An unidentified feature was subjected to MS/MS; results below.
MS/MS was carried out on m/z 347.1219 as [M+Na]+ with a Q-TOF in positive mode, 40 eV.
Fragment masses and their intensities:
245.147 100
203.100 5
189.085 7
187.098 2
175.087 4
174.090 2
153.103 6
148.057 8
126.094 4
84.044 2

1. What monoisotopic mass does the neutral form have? 324.1319
2. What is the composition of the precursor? C13H22F2N2NaO3S+
3. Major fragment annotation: 245.147 C12H19F2N2O+, 203.100 C9H13F2N2O+, 153.103 C8H13N2O+, 148.057 C6H8F2NO+
4. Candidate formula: C13H22F2N2O3S
5. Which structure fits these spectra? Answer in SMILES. CC(CS(C)(=O)=O)N(C(=O)N1CCC(F)(F)CC1)C1CC1
